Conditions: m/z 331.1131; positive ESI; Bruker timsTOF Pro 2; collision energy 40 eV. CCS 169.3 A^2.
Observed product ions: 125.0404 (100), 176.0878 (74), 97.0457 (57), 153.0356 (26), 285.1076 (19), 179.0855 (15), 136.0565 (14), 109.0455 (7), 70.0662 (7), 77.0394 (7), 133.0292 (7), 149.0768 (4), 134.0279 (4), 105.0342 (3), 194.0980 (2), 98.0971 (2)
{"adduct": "[M+H]+", "neutral_mass": "330.1050", "formula": "C14H19FN2O4S", "groups": "carboxylic acid, tertiary amine, sulfonamide, benzene ring, pyrrolidine, aryl fluoride", "smiles": "CCNS(=O)(=O)C1CCN(C(C(=O)O)c2ccccc2F)C1"}
